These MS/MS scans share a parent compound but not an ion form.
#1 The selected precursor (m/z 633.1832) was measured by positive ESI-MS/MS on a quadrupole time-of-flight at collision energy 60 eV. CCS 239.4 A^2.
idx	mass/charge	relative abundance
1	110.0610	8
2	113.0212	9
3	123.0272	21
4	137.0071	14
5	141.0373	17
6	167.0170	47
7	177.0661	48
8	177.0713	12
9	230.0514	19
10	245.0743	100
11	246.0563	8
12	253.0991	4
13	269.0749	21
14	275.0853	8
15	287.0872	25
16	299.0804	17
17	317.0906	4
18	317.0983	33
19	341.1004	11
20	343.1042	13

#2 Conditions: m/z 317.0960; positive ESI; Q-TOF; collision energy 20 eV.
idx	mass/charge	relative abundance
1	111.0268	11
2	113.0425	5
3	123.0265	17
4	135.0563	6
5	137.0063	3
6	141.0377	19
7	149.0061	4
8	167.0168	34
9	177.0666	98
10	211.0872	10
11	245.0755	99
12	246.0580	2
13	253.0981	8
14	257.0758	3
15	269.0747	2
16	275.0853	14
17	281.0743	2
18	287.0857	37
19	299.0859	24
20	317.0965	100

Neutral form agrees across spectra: 316.0880 from 633.1832 as [2M+H]+; 316.0887 from 317.0960 as [M+H]+.
Top-ranked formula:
C16H16N2O3S
Product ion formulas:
from the [M+H]+ precursor, 299.0859 C16H15N2O2S+; 287.0857 C15H15N2O2S+; 245.0755 C13H13N2OS+; 177.0666 C9H9N2O2+; 167.0168 C8H7O2S+
Putative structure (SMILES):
CC(=O)Nc1cccc(NC(=O)c2cc3c(s2)CCOC3)c1
Chemical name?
N-(3-acetamidophenyl)-4H,6H,7H-thieno[3,2-c]pyran-2-carboxamide
